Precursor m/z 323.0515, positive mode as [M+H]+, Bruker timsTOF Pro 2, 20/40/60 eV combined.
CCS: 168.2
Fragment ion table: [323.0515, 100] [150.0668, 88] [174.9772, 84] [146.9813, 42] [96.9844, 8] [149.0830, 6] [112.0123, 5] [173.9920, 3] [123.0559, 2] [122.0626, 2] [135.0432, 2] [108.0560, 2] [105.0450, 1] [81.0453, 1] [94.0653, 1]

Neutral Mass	322.0433
Precursor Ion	C14H10ClF2N4O+
Fragments	174.9772 C7H2ClF2O+, 146.9813 C6H2ClF2+, 112.0123 C6H2F2+
Formula	C14H9ClF2N4O
Rdbe	11
Groups	benzene ring; pyridine; pyrazole; aryl fluoride; aryl chloride
Smiles	Cn1[nH]cc2c(=NC(=O)c3cc(F)c(Cl)cc3F)ccnc1-2
